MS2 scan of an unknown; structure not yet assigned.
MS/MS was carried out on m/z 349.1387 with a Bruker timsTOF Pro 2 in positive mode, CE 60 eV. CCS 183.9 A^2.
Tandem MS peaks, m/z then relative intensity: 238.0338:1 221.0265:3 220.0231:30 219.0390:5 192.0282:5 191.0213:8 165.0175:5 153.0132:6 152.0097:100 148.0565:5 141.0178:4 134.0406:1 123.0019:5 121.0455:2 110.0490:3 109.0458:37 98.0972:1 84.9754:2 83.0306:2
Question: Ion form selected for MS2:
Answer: [M+H]+
Question: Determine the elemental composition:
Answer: C18H21FN2O2S
Question: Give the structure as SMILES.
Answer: C1CN(C(=O)c2csc(Cc3cccc(F)c3)n2)C(C)C(C)(C)O1
